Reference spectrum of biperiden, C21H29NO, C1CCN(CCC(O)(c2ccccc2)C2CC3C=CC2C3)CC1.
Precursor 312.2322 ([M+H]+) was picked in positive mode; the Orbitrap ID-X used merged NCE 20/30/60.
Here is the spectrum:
55.0541 3 C4H7+
70.0649 5 C4H8N+
98.0961 100 C6H12N+
294.2221 3 C21H28N+
312.2324 24 C21H30NO+
